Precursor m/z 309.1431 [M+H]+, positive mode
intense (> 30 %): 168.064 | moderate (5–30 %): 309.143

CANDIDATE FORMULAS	C13H19F3N2O3 (+3.4 ppm), C11H16F4N6 (-4.7 ppm), C18H22ClFO (+4.9 ppm), C12H21FN2O6 (-8.2 ppm); 35 CHNOPSFCl formulas within 10 ppm
FORMULA	C13H19F3N2O3
SMILES	O=C(NC1CC2CCC1O2)C1COCCN1CC(F)(F)F
INSTRUMENT	Bruker timsTOF Pro 2
COLLISION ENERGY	20 eV
CCS	166.6
